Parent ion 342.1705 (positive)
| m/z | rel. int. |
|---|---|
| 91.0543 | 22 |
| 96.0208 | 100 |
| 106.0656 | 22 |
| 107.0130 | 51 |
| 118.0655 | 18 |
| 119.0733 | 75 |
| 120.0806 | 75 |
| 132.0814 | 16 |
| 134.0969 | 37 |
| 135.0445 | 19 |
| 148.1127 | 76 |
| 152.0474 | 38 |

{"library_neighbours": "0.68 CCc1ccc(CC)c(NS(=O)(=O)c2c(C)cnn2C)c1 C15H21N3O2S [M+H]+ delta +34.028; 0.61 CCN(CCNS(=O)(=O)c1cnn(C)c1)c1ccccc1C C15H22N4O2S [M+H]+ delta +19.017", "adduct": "[M+H]+", "formula": "C20H23NO4", "precursor_ion": "C20H24NO4+", "fragments": "148.1127 C10H14N+, 120.0806 C8H10N+, 119.0733 C8H9N+, 107.0130 C6H3O2+, 96.0208 C5H4O2+", "smiles": "CCc1cccc(CC)c1NC(=O)COc1ccc2c(c1)OCCO2", "instrument": "Bruker timsTOF Pro 2", "collision_energy": "60 eV", "ccs": "182.9"}
